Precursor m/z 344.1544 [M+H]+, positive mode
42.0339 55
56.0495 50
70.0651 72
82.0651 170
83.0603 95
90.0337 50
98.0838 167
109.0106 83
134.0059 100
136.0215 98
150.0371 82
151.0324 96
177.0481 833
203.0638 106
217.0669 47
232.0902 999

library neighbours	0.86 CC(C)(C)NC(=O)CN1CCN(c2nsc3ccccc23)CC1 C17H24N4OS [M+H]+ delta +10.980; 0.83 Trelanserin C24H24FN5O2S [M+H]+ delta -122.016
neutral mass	343.1467
formula	C17H21N5OS
fragments	232.0902 C12H14N3S+; 203.0638 C11H11N2S+; 177.0481 C9H9N2S+; 151.0324 C7H7N2S+; 136.0215 C7H6NS+; 134.0059 C7H4NS+; 98.0838 C5H10N2+; 82.0651 C5H8N+
rdbe	10
smiles	CC(C)c1noc(CN2CCN(c3nsc4ccccc34)CC2)n1
instrument	Orbitrap ID-X, MSn scans merged into one pseudo-MS2
collision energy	merged NCE 20/30/40/60
